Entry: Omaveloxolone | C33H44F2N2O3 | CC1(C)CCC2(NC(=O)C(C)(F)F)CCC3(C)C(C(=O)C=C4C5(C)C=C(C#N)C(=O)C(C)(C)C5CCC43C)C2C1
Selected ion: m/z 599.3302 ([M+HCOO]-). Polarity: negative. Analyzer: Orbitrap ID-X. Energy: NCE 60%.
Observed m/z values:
Intense (> 30 %) at m/z 88.0198 [C6H2N-],108.0260,414.2422 [C28H32NO2-].
Moderate (5–30 %) at m/z 66.0343,110.0603,136.0761,174.0913,255.1745 [C18H23O-],399.2186,429.2652,523.2759.
